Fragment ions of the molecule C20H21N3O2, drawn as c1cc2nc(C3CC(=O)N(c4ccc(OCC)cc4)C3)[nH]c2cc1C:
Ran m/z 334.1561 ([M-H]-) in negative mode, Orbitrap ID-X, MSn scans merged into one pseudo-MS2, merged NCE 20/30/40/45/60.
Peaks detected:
mz_values = [115.0298,120.0448,131.0610,140.0375,142.0531,154.0530,155.0608,156.0686,157.0764,184.0632,185.0710,334.1539];
intensity_values = [111,279,98,26,55,93,347,215,1000,123,244,199];
annotation = ["C7H3N2-","C7H6NO-","C8H7N2-","C9H4N2-","C9H6N2-","C10H6N2-","C10H7N2-","C10H8N2-","C10H9N2-","C11H8N2O-","C11H9N2O-","C20H20N3O2-"]
